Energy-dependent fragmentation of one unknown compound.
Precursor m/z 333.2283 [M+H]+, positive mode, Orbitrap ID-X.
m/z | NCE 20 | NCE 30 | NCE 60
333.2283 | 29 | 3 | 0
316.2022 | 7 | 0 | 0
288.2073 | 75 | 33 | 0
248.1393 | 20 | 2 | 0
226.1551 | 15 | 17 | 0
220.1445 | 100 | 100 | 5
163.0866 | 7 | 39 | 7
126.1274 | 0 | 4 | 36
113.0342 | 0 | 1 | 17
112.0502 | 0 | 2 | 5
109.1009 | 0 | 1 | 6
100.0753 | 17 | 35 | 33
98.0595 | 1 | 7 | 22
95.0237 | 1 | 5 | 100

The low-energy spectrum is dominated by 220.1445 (C12H18N3O+), the high-energy spectrum by 95.0237 (C4H3N2O+).
Question: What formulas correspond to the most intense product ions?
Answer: 288.2073 C17H26N3O+, 248.1393 C13H18N3O2+, 220.1445 C12H18N3O+, 163.0866 C9H11N2O+, 126.1274 C8H16N+, 113.0342 C4H5N2O2+, 100.0753 C5H10NO+, 98.0595 C5H8NO+
Question: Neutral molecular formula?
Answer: C18H28N4O2
Question: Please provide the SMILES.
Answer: CC1(C)CCC(NC(=O)c2ccnn2C2CCCC2)(C(N)=O)CC1
